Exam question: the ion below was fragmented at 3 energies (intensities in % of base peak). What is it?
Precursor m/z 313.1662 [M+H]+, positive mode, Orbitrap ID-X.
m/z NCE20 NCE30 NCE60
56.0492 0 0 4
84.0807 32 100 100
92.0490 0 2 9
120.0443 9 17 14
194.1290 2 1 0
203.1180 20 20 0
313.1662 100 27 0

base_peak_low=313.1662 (C17H21N4O2+); base_peak_high=84.0807 (C5H10N+)
Chemical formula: C17H20N4O2
Name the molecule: 1-[2-(3-CYCLOPROPYL-1,2,4-OXADIAZOL-5-YL)PIPERIDIN-1-YL]-2-(PYRIDIN-3-YL)ETHAN-1-ONE
Structure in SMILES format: O=C(Cc1cccnc1)N1CCCCC1c1nc(C2CC2)no1
